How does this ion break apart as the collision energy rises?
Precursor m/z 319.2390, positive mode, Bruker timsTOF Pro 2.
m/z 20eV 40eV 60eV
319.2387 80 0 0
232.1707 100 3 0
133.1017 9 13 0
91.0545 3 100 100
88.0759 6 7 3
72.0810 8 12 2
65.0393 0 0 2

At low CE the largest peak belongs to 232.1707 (C15H22NO+); by high CE, 91.0545 (C7H7+) is largest.
{"adduct": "[M+H]+", "fragments": "232.1707 C15H22NO+, 133.1017 C10H13+, 91.0545 C7H7+, 72.0810 C4H10N+", "formula": "C19H30N2O2", "smiles": "O1CCN(C(C)(C)CNC(=O)C(CCC)c2ccccc2)CC1"}
